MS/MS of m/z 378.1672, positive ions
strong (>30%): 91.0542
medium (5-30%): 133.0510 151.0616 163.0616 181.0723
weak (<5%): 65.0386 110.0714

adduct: [M+H]+
formula: C19H19N7O2
fragments: 163.0616 C7H7N4O+, 151.0616 C6H7N4O+, 133.0510 C6H5N4+, 91.0542 C7H7+
diagnostic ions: 91.0542 = benzyl/tropylium
rdbe: 14
smiles: Cc1cc(NC(=O)Cn2cnc3c(cnn3C)c2=O)n(Cc2ccccc2)n1
instrument: Orbitrap ID-X
collision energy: NCE 60
